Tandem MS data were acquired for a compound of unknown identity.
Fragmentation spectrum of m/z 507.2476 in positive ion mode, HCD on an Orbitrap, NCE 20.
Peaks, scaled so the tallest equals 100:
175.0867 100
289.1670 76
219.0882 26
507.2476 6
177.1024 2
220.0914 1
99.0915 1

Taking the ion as [M+H]+, the neutral mass is 507.2476 - 1.0073 = 506.2403 Da.
Searched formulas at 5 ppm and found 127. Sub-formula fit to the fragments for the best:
C24H34F4N2O5 -0.1 ppm, 100%
C22H31FN8O5 +0.4 ppm, 100%
C23H35N6O5P -0.7 ppm, 100%
C24H35ClN6O4 -1.0 ppm, 100%
C25H30N8O4 +2.6 ppm, 100%
Coverage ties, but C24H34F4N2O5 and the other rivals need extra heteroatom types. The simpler C25H30N8O4 is right (+2.6 ppm; RDBE 15).
With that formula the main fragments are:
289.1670 C15H21N4O2+, loss of C10H10N4O2
219.0882 C10H11N4O2+, loss of C15H20N4O2
175.0867 C10H11N2O+, loss of C15H20N6O3
The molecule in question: Roblitinib (C25H30N8O4), SMILES COCCNc1cc(NC(=O)N2CCCc3cc(CN4CCN(C)CC4=O)c(C=O)nc32)ncc1C#N.
